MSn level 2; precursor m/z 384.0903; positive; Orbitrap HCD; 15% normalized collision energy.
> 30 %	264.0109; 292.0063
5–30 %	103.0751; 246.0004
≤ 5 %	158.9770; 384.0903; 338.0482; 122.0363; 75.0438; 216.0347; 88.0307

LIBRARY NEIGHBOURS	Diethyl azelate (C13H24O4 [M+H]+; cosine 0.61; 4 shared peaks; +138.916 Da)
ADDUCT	[M+H]+
CANDIDATE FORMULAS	C16H13F4N5S (+0.6 ppm), C11H17ClF2N7O2P (-2.0 ppm), C13H20ClF5NO2P (-2.6 ppm), C15H24Cl2NO4P (+2.7 ppm); 78 CHNOPSFCl formulas within 5 ppm
FORMULA	C15H24Cl2NO4P
FRAGMENTS	292.0063 C11H13Cl2NO2P+; 264.0109 C10H13Cl2NOP+; 103.0751 C5H11O2+
CLASS	Benzene and substituted derivatives / Halobenzenes
GROUPS	secondary amine, benzene ring, aryl chloride
SMILES	C(CCP(=O)(O)C(OCC)OCC)NCc1ccc(Cl)c(Cl)c1
